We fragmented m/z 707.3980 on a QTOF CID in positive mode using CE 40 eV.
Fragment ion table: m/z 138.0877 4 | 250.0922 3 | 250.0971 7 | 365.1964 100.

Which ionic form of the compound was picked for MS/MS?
[2M+Na]+
What's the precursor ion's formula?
C38H52N8NaO4+
Can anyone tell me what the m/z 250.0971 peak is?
C15H12N3O+
What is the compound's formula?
C19H26N4O2
Determine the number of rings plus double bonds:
9
Contained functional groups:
alcohol, urea, benzene ring, pyrrolidine, imidazole
Elucidated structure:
CC1CCN(C(=O)NCCc2nccn2Cc2ccccc2)C1CO
